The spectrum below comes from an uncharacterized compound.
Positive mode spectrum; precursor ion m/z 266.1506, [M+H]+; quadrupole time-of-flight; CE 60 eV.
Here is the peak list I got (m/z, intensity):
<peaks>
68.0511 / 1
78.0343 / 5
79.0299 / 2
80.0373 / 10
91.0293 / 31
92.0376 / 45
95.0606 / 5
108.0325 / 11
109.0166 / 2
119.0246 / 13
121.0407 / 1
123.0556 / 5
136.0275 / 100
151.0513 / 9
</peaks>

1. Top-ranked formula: C13H19N3O3
2. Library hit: 3-(2-hydroxypropan-2-yl)-N-(2-methoxypyridin-3-yl)azetidine-1-carboxamide
3. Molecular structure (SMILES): COc1ncccc1NC(=O)N1CC(C(C)(C)O)C1
